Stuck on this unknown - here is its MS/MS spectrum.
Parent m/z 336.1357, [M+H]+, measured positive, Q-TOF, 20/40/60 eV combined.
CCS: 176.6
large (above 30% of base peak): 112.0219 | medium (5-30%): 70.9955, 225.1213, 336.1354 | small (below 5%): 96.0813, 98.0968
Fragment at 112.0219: C5H6NS+
Anyone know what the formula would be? C14H20F3N3OS
Connectivity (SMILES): Cc1ncc(CN2CCC(NC(=O)CC(F)(F)F)C(C)C2)s1
Name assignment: 3,3,3-trifluoro-N-{3-methyl-1-[(2-methyl-1,3-thiazol-5-yl)methyl]piperidin-4-yl}propanamide
